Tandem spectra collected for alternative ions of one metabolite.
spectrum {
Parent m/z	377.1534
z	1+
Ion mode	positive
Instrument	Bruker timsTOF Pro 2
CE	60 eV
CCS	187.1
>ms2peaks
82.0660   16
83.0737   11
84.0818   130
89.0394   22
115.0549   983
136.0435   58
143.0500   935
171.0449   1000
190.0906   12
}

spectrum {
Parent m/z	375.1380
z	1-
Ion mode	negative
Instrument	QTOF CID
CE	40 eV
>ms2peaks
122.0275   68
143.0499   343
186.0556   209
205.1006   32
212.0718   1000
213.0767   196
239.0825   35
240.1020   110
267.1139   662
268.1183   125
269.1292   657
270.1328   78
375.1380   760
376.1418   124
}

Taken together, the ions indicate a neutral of 376.1461 from 377.1534 as [M+H]+; 376.1453 from 375.1380 as [M-H]-.
- Which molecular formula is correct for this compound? C19H24N2O4S
- MS2 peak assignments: from the [M-H]- precursor, 269.1292 C16H17N2O2-, 267.1139 C16H15N2O2-, 240.1020 C15H14NO2-, 212.0718 C13H10NO2-, 186.0556 C11H8NO2-
- Report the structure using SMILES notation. CCCS(=O)(=O)N1CCC(NC(=O)c2ccc3ccccc3c2O)CC1
